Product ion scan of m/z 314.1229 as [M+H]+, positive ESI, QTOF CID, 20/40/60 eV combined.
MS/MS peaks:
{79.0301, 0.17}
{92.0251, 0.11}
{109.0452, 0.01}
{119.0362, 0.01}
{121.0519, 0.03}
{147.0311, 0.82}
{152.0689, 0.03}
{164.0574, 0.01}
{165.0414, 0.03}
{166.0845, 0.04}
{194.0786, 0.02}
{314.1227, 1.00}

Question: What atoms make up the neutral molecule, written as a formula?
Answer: C13H14F3N5O
Question: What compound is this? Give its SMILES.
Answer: FC(F)(F)C1CCCCCN1C(=O)c1nc2ncccn2n1
Question: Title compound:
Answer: 1-{[1,2,4]triazolo[1,5-a]pyrimidine-2-carbonyl}-2-(trifluoromethyl)azepane
